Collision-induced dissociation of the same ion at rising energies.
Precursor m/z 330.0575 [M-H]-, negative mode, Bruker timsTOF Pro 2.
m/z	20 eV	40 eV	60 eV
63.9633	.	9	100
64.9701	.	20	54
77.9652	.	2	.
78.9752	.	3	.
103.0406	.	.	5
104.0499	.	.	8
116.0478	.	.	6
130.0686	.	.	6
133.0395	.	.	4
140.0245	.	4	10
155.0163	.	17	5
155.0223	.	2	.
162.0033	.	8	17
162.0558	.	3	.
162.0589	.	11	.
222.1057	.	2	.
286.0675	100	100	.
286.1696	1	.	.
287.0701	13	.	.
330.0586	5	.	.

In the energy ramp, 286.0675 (C13H17ClNO2S-) starts as the base peak and 63.9633 (O2S-) ends as it.
MS2 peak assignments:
286.0675 C13H17ClNO2S-; 162.0589 C6H12NO2S-; 162.0033 C8H4NOS-; 155.0163 C7H7O2S-; 64.9701 HO2S-; 63.9633 O2S-
Suggest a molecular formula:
C14H18ClNO4S
Which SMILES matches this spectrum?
Cc1ccc(Cl)c(S(=O)(=O)N2CCCCC2CC(=O)O)c1
